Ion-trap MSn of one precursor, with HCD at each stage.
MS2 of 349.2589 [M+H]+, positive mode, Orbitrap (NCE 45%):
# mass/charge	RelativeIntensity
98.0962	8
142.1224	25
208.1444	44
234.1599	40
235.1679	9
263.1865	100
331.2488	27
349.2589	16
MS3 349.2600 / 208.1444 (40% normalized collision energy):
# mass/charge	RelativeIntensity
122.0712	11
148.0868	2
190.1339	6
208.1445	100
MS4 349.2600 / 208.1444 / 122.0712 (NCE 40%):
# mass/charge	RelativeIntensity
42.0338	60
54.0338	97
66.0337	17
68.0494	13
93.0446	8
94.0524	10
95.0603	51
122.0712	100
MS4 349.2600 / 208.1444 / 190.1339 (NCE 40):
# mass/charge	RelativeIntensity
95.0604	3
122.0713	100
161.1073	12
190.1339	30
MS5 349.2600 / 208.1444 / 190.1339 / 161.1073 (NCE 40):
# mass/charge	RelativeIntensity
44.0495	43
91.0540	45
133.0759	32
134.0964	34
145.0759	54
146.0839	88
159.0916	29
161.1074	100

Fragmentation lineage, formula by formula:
C19H33N4O2+, minus C8H15NO gives C11H18N3O+, minus C5H10O gives C6H8N3+
C19H33N4O2+, minus C8H15NO gives C11H18N3O+, minus H2O gives C11H16N3+, minus CH3N gives C10H13N2+
Formula: C19H32N4O2
Smiles: Cc1cc(N2CCC(C)(O)CC2)nc(C(C)N2CCC(C)(O)CC2)n1
